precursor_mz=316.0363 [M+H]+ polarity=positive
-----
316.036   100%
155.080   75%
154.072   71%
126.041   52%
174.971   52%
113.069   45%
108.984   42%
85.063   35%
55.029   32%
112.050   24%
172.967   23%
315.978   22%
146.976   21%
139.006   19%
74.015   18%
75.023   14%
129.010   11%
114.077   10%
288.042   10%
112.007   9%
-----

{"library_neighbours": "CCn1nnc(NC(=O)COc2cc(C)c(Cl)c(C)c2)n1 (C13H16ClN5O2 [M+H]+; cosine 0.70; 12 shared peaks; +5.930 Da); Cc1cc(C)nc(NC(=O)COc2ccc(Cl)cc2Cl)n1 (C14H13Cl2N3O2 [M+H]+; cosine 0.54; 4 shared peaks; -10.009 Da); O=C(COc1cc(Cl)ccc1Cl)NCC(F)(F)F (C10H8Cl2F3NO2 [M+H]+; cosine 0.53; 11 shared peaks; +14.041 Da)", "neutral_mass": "315.0290", "candidate_formulas": "C11H11Cl2N5O2 (+0.1 ppm), C14H12ClF2NOS (-1.9 ppm), C10H10F4NO4P (+2.1 ppm), C15H7F2N3OS (+3.9 ppm), C8H15FN3O3PS2 (+4.4 ppm); 33 CHNOPSFCl formulas within 5 ppm", "formula": "C11H11Cl2N5O2", "fragments": "174.971 C7H5Cl2O+, 155.080 C5H9N5O+, 154.072 C5H8N5O+, 146.976 C6H5Cl2+, 126.041 C3H4N5O+, 113.069 C3H7N5+, 108.984 C6H2Cl+, 74.015 C6H2+", "rdbe": "8", "smiles": "Clc1ccc(OCC(=O)Nc2nnn(CC)n2)c(Cl)c1", "instrument": "Orbitrap ID-X, MSn scans merged into one pseudo-MS2", "collision_energy": "NCE 20/30/40/60 merged"}
